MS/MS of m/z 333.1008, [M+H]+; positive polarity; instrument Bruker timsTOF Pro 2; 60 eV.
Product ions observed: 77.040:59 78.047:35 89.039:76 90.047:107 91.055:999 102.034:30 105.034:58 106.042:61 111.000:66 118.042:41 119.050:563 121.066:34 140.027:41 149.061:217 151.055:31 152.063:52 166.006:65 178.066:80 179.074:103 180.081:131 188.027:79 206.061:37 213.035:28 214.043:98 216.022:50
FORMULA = C17H17ClN2O3
GROUPS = ester; amide; methoxy; aniline nitrogen; benzene ring; aryl chloride
SMILES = CNC(=O)c1cc(Cl)ccc1NCc1cccc(C(=O)OC)c1
